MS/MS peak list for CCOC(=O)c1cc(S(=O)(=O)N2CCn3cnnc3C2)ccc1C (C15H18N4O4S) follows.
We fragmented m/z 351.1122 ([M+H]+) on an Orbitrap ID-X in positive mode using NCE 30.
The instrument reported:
123.0661 72 C5H7N4+
124.0741 6 C5H8N4+
183.0108 10 C8H7O3S+
305.0706 100 C13H13N4O3S+
323.0807 25 C13H15N4O4S+
351.1120 27 C15H19N4O4S+
